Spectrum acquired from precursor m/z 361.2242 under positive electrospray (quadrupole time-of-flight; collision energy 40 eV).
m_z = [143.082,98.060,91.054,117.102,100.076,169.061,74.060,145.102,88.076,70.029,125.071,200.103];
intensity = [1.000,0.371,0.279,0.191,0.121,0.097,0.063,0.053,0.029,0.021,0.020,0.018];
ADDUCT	[M+H]+
FORMULA	C19H28N4O3
GROUPS	urea, benzene ring, morpholine
SMILES	CNC(=O)NCC1CN(C(=O)NCC2(c3ccccc3)CCC2)CCO1
